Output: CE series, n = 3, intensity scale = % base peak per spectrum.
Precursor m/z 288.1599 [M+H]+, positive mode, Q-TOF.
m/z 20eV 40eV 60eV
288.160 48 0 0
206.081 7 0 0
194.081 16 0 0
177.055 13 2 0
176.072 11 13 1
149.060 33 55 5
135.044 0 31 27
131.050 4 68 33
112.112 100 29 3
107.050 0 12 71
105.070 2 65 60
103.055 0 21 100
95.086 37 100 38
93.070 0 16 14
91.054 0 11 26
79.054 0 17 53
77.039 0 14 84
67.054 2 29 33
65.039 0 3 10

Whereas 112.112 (C7H14N+) is the most intense fragment under gentle conditions, 103.055 (C8H7+) prevails under harsh ones.
- Annotated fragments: 194.081 C10H12NO3+, 177.055 C10H9O3+, 176.072 C10H10NO2+, 149.060 C9H9O2+, 135.044 C8H7O2+, 131.050 C9H7O+, 112.112 C7H14N+, 107.050 C7H7O+
- Which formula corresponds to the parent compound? C17H21NO3
- Chemical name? 4-(2-{[(cyclohex-3-en-1-yl)methyl]carbamoyl}ethyl)benzoic acid
- Molecular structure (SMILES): O=C(CCc1ccc(C(=O)O)cc1)NCC1CC=CCC1
